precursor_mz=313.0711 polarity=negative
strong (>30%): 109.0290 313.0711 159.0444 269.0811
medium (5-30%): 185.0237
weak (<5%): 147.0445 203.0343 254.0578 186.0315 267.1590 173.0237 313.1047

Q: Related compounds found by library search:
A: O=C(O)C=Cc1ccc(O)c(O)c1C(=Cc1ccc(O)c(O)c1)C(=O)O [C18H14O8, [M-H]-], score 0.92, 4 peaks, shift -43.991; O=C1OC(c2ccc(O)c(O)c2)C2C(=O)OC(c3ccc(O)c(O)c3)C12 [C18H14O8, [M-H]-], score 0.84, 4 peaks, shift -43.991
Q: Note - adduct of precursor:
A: [M-H]-
Q: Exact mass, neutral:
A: 314.0790
Q: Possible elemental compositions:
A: C12H15ClN4O4 (+0.6 ppm), C11H15N4O5P (+1.2 ppm), C17H14O6 (-2.1 ppm), C11H23O4PS2 (+2.7 ppm), C8H16F2N6OS2 (-3.6 ppm); 35 CHNOPSFCl formulas within 5 ppm
Q: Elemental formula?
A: C17H14O6
Q: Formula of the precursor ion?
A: C17H13O6-
Q: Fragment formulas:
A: 269.0811 C16H13O4-; 185.0237 C11H5O3-; 159.0444 C10H7O2-; 147.0445 C9H7O2-; 109.0290 C6H5O2-
Q: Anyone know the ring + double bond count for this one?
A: 11
Q: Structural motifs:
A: carboxylic acid; phenol; benzene ring
Q: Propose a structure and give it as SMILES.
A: O=C(O)C=Cc1ccc(O)c(O)c1C=Cc1ccc(O)c(O)c1
Q: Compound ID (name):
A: salvianolic acid F
Q: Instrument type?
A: Orbitrap ID-X
Q: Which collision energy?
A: NCE 20%
